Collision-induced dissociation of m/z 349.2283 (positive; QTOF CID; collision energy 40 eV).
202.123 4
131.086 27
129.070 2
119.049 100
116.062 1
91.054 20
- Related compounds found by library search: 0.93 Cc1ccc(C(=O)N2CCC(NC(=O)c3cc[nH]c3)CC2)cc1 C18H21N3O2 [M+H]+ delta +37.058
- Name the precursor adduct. [M+H]+
- MolecularFormula: C23H28N2O
- Precursor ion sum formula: C23H29N2O+
- Which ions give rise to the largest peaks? 202.123 C13H16NO+, 131.086 C10H11+, 119.049 C8H7O+, 91.054 C7H7+
- Diagnostic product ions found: 91.054 = benzyl/tropylium
- SMILES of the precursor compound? Cc1ccc(C(=O)N2CCC(NC3CCc4ccccc4C3)CC2)cc1
